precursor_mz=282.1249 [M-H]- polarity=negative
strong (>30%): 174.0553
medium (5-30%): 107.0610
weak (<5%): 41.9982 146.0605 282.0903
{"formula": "C16H17N3O2", "fragments": "174.0553 C10H8NO2-; 146.0605 C9H8NO-; 107.0610 C6H7N2-", "smiles": "Cc1cnccc1NC(=O)NC1c2ccccc2CC1O", "instrument": "Orbitrap ID-X", "collision_energy": "15% (normalized)"}
